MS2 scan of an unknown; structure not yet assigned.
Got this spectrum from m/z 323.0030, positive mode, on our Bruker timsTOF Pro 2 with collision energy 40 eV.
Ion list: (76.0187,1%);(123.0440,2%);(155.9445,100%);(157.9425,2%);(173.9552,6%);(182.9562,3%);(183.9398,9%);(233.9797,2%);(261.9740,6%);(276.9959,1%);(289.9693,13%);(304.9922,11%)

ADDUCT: [M+H]+
FORMULA: C13H11BrN2O3
SMILES: COc1ccc(O)c(NC(=O)c2ncccc2Br)c1
